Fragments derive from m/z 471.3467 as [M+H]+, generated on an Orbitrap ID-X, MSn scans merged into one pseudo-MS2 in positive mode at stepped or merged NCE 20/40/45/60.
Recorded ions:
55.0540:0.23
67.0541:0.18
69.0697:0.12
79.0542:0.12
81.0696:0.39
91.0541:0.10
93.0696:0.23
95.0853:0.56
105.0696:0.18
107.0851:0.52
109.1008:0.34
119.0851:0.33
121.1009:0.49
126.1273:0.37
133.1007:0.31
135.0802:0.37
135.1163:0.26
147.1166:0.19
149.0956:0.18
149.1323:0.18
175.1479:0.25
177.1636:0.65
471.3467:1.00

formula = C30H46O4
class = Lipids and lipid-like molecules > Prenol lipids > Triterpenoids
smiles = CC1(C(=O)O)CCC2(C)CCC3(C)C(=CC(=O)C4C5(C)CCC(O)C(C)(C)C5CCC43C)C2C1
main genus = Glycyrrhiza
